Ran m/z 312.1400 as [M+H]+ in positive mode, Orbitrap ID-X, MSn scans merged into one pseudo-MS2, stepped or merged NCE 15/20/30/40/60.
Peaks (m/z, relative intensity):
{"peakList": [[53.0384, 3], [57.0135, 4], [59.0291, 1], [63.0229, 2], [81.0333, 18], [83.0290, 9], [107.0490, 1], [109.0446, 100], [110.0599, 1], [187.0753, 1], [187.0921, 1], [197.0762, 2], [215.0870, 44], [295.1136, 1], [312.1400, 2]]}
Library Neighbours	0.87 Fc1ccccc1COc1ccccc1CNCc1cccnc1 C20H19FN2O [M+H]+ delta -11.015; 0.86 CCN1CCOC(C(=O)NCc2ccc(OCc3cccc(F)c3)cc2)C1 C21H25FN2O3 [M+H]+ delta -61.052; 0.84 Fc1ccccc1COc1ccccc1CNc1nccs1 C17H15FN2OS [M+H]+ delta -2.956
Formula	C19H18FNO2
Smiles	Fc1ccc(COc2ccccc2CNCc2ccco2)cc1
